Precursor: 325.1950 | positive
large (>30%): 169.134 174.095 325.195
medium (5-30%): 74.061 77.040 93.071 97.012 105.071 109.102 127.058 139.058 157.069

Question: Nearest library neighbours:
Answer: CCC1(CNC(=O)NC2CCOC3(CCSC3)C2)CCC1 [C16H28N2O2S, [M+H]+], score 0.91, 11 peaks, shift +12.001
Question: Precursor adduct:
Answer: [M+H]+
Question: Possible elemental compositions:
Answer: C15H22F2N6 (+1.0 ppm), C17H28N2O2S (+1.8 ppm), C12H23F3N6O (-2.5 ppm), C22H25FO (-3.8 ppm), C18H29O3P (+7.1 ppm); 26 CHNOPSFCl formulas within 10 ppm
Question: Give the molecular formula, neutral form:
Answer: C17H28N2O2S
Question: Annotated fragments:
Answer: 174.095 C8H16NOS+, 169.134 C9H17N2O+, 105.071 C8H9+
Question: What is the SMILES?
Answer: O=C(NCC1CC2CCC1C2)NC1CCOC2(CCSC2)C1
Question: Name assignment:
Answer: 3-({bicyclo[2.2.1]heptan-2-yl}methyl)-1-{6-oxa-2-thiaspiro[4.5]decan-9-yl}urea
Question: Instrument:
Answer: Bruker timsTOF Pro 2
Question: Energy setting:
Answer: stepped 20/40/60 eV
Question: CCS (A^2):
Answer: 183.7
